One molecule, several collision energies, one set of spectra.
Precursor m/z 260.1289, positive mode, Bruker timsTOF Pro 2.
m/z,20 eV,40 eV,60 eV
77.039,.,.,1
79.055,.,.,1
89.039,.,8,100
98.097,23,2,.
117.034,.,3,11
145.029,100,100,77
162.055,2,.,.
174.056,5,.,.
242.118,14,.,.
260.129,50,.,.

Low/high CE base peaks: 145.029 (C9H5O2+) / 89.039 (C7H5+).
{"adduct": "[M+H]+", "fragments": "242.118 C15H16NO2+; 145.029 C9H5O2+; 117.034 C8H5O+; 98.097 C6H12N+; 89.039 C7H5+", "formula": "C15H17NO3", "smiles": "CC1(CO)CCCN1C(=O)c1coc2ccccc12"}
